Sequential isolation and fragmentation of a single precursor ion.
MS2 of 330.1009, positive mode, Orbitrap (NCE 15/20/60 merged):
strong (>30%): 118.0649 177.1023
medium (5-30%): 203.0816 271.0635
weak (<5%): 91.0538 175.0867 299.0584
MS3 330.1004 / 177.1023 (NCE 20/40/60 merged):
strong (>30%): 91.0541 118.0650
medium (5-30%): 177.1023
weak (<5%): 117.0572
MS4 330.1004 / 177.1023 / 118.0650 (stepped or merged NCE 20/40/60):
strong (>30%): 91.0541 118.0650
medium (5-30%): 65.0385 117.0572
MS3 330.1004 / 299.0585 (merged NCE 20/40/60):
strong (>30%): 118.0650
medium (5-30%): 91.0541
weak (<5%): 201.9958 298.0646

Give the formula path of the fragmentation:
C17H17ClN3O2+, minus C7H4ClNO gives C10H13N2O+, minus C2H5NO gives C8H8N+
C17H17ClN3O2+, minus CH5N gives C16H12ClN2O2+
1. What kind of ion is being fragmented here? [M+H]+
2. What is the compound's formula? C17H16ClN3O2
3. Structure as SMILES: CNC(=O)C1Cc2ccccc2N1C(=O)Nc1ccccc1Cl
